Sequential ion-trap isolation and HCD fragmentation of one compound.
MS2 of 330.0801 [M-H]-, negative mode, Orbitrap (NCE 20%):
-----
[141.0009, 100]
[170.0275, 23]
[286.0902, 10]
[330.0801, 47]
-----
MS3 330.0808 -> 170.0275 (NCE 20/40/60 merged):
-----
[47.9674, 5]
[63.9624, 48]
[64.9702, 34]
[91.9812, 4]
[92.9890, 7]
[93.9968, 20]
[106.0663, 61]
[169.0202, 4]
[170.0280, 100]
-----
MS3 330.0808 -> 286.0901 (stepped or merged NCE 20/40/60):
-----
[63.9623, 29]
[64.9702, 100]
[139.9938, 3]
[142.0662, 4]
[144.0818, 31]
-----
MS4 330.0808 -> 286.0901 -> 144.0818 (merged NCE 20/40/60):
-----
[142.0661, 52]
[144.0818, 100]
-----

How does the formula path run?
C17H16NO4S- -(C10H8O2)-> C7H8NO2S-
C17H16NO4S- -(CO2)-> C16H16NO2S- -(C6H6O2S)-> C10H10N-
Which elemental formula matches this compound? C17H17NO4S. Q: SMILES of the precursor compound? CN(C1CCc2ccccc21)S(=O)(=O)c1ccc(C(=O)O)cc1.
